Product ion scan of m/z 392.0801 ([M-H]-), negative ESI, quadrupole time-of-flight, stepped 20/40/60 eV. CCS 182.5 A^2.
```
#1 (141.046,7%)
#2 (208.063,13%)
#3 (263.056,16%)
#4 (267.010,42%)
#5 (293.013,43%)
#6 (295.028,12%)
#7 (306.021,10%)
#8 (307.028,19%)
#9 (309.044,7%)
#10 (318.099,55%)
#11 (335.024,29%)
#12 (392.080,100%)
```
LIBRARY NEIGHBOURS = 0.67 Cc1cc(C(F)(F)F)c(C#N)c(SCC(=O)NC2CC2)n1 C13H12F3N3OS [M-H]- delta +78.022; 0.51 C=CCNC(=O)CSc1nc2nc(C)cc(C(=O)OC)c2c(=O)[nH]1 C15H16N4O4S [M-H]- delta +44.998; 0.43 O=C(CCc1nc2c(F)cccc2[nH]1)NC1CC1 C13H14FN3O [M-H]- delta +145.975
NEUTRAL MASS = 393.0871
CANDIDATE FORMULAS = C17H14F3N5OS (+0.7 ppm), C17H9F2N9O (-6.2 ppm), C19H12F5N3O (-6.8 ppm), C16H15F4NO6 (+9.7 ppm); 162 CHNOPSFCl formulas within 10 ppm
FORMULA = C17H14F3N5OS
GROUPS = amide; thioether; benzene ring; pyrazole; pyrimidine; trifluoromethyl
SMILES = C=CCNC(=O)CSc1nc(C(F)(F)F)nc2c1cnn2-c1ccccc1
NAME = 2-{[1-phenyl-6-(trifluoromethyl)-1H-pyrazolo[3,4-d]pyrimidin-4-yl]sulfanyl}-N-(prop-2-en-1-yl)acetamide
